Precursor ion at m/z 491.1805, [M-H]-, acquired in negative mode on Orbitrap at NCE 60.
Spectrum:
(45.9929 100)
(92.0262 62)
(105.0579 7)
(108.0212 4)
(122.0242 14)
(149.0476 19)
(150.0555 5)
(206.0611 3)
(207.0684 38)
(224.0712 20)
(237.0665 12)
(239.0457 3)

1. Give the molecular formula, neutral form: C27H28N2O7
2. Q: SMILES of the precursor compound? COCCOC(=O)C1=C(C)NC(C)=C(C(=O)OCC=Cc2ccccc2)C1c1cccc([N+](=O)[O-])c1
3. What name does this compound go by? cilnidipine
